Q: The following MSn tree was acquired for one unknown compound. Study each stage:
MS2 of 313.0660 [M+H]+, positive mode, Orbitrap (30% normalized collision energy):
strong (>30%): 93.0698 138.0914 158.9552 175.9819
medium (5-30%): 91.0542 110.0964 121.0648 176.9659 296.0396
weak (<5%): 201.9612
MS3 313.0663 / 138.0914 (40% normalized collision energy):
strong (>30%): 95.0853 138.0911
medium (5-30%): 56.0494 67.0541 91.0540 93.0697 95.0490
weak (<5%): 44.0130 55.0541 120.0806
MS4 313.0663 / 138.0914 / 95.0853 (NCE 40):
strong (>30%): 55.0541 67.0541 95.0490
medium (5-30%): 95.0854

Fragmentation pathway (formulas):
C12H18BrN4O+, minus C4H6BrN3 gives C8H12NO+, minus CHNO gives C7H11+
{"formula": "C12H17BrN4O", "smiles": "NC1CC2CC(C(=O)NCc3[nH]ncc3Br)CC12"}
